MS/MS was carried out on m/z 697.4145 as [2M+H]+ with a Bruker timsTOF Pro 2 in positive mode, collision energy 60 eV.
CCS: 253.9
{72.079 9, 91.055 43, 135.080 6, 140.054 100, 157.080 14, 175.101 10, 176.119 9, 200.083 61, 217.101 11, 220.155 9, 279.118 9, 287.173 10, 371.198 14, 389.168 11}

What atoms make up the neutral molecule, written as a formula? C19H28N2O4. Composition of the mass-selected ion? C38H57N4O8+. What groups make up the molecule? amide, methoxy, benzene ring. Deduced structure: COC1(C(=O)Nc2cc(NC(=O)C(C)(C)C)ccc2C)CCOCC1.
